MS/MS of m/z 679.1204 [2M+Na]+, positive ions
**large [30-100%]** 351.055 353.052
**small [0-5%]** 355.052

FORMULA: C14H17ClN2O3S
INSTRUMENT: Bruker timsTOF Pro 2
COLLISION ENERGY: 20 eV
CCS: 253.5
